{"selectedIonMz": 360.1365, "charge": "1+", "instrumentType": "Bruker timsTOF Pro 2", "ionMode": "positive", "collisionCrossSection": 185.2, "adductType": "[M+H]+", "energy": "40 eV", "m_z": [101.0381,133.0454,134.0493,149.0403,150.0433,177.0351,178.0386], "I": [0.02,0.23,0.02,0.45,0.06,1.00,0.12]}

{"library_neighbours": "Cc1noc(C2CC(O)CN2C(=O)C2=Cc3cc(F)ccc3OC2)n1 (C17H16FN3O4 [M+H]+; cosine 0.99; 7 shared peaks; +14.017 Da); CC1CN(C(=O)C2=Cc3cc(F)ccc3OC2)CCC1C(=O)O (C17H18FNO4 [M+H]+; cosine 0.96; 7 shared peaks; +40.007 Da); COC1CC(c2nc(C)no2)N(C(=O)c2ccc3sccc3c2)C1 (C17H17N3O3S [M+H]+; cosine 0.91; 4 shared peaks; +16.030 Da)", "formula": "C18H18FN3O4", "precursor_ion": "C18H19FN3O4+", "groups": "amide; methoxy; benzene ring; pyrrolidine; aryl fluoride", "smiles": "COC1CC(c2nnc(C)o2)N(C(=O)C2=Cc3cc(F)ccc3OC2)C1"}
